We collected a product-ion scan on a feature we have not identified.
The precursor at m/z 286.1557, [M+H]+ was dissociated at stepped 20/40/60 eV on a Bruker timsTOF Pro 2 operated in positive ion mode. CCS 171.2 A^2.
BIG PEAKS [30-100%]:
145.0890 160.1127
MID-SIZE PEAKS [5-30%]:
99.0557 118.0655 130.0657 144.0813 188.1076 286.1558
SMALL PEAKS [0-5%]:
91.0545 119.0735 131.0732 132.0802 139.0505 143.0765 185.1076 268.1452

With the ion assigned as [M+H]+, the free molecule has mass 286.1557 - 1.0073 = 285.1484.
Considering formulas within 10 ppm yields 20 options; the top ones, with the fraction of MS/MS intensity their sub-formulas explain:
C7H21FN7O2P +2.1 ppm, 95%
C16H19N3O2 +2.4 ppm, 98%
C11H20ClN7 +5.4 ppm, 72%
C9H16FN9O +7.9 ppm, 95%
Fragment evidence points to C16H19N3O2; deviation +2.4 ppm, 9 rings plus double bonds.
Major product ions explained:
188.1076 C12H14NO+, loss of C4H6N2O
185.1076 C12H13N2+, loss of C4H7NO2
160.1127 C11H14N+, loss of C5H6N2O2
145.0890 C10H11N+, loss of C6H9N2O2
144.0813 C10H10N+, loss of C6H10N2O2
131.0732 C9H9N+, loss of C7H11N2O2
130.0657 C9H8N+, loss of C7H12N2O2
118.0655 C8H8N+, loss of C8H12N2O2
99.0557 C4H7N2O+, loss of C12H13NO
Best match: c12c(cccc1NCC(=O)Nc1cc(C)on1)CCCC2 [C16H19N3O2]
